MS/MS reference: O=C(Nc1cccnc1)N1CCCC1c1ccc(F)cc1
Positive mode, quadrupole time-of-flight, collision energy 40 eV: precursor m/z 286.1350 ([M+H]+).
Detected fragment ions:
(109.046 8) "C7H6F+"|(121.040 100) "C6H5N2O+"|(149.077 18) "C10H10F+"
Collision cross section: 167.2
